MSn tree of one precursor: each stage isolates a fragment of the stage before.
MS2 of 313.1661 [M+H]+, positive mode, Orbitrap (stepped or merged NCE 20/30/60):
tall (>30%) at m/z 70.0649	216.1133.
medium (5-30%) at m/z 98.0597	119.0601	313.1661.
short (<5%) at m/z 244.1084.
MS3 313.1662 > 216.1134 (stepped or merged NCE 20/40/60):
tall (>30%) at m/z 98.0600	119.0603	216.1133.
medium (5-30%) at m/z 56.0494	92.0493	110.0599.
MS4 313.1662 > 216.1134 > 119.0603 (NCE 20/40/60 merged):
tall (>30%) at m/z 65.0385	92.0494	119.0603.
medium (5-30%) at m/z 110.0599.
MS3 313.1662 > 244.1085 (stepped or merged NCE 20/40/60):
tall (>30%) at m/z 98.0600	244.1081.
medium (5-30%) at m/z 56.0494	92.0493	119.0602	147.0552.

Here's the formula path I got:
C17H21N4O2+ -(C5H7NO)-> C12H14N3O+ -(C5H7NO)-> C7H7N2+
C17H21N4O2+ -(C4H7N)-> C13H14N3O2+
Q: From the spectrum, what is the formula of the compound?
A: C17H20N4O2
Q: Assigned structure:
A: CCc1cc(=O)nc(-c2cccc(NC(=O)C3CCCN3)c2)[nH]1
